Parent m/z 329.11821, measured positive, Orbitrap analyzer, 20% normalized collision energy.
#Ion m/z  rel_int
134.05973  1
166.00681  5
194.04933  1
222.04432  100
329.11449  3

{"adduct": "[M+H]+", "formula": "C15H16N6OS", "fragments": "222.04432 C8H8N5OS+", "smiles": "CCn1nnc2c(SCC(=O)N(C)c3ccccc3)ncnc21"}
